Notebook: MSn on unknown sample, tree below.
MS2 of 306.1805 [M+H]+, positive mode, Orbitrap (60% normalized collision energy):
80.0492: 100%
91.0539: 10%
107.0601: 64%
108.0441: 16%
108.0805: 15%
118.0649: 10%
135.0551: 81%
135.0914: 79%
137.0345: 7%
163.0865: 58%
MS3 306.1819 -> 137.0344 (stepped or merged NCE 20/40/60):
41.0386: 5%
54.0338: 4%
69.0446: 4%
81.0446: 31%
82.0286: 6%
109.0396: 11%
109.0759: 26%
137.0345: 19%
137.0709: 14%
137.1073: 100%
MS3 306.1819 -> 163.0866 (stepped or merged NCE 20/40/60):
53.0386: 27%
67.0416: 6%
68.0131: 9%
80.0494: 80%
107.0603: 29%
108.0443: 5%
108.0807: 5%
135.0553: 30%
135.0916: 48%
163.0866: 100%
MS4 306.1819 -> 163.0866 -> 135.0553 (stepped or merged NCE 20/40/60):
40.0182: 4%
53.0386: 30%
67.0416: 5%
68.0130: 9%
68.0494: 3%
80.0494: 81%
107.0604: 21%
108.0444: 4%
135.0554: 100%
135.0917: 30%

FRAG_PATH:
C16H24N3O3+ -(C7H13NO2)-> C9H11N2O+ -(C2H4)-> C7H7N2O+
1. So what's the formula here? C16H23N3O3
2. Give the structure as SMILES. CCn1cc(C(=O)N2CCCCC2CC(=O)O)c(C2CC2)n1
